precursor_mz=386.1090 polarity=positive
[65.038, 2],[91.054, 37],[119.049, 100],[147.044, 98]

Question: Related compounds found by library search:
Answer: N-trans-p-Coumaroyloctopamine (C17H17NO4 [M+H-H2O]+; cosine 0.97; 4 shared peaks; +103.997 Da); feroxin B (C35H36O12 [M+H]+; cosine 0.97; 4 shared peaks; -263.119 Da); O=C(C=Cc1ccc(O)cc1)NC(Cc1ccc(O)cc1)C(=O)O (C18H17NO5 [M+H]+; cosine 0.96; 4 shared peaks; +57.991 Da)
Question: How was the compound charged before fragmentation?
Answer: [M+NH4]+
Question: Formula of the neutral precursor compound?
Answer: C16H16O10
Question: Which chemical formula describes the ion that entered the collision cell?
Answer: C16H20NO10+
Question: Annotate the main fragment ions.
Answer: 147.044 C9H7O2+, 119.049 C8H7O+, 91.054 C7H7+
Question: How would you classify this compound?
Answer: Hydroxycinnamic acids and derivatives
Question: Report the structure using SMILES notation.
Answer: OC(CC(=O)O)(C(=O)OC)C(OC(=O)C=Cc1ccc(O)cc1)C(=O)O
Question: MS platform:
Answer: Orbitrap ID-X
Question: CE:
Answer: NCE 60
